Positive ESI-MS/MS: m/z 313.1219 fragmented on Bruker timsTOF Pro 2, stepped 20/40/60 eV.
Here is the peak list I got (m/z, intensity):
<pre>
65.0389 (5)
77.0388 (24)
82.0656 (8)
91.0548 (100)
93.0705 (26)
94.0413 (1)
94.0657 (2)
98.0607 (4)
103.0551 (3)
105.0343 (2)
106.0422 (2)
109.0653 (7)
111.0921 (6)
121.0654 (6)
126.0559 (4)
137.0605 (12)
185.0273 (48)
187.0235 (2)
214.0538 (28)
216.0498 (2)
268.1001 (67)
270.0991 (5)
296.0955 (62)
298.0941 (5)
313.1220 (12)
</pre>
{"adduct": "[M+H]+", "neutral_mass": "312.1144", "formula": "C14H20N2O4S", "rdbe": "6", "smiles": "COc1ccc(C)cc1S(=O)(=O)N1CCC(C(N)=O)CC1"}
